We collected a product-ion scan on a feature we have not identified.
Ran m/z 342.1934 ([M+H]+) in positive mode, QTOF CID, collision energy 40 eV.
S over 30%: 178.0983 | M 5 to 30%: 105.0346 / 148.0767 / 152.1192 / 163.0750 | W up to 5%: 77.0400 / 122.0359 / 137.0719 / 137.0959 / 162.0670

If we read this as [M+H]+, the neutral should be 342.1934 - 1.0073 = 341.1861 Da.
Formula: C18H23N5O2, +2.8 ppm, RDBE 10 (one of 32 candidates at 10 ppm).
Key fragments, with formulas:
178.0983 C9H12N3O+, loss of C9H12N2O
152.1192 C8H14N3+, loss of C10H10N2O2
148.0767 C9H10NO+, loss of C9H14N4O
105.0346 C7H5O+, loss of C11H19N5O; benzoyl
Possible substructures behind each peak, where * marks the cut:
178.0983 *C(=O)Nc1cnc(C(C)(C)C)nc1
152.1192 *Nc1cnc(C(C)(C)C)nc1
148.0767 *CCNC(=O)c1ccccc1
105.0346 *C(=O)c1ccccc1
Everything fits N-(2-{[(2-tert-butylpyrimidin-5-yl)carbamoyl]amino}ethyl)benzamide, C18H23N5O2, SMILES CC(C)(C)c1ncc(NC(=O)NCCNC(=O)c2ccccc2)cn1.
Other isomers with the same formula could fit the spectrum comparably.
